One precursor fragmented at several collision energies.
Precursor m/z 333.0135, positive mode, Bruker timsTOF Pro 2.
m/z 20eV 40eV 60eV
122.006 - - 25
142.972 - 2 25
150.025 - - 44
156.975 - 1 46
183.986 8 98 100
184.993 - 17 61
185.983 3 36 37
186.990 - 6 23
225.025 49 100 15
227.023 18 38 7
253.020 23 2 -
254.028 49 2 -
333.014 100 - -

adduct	[M+H]+
fragments	253.020 C11H10ClN2OS+; 225.025 C10H10ClN2S+; 184.993 C7H6ClN2S+; 150.025 C7H6N2S+
formula	C12H13ClN2O3S2
smiles	CC(C)(C(=O)Nc1nc2ccc(Cl)cc2s1)S(C)(=O)=O
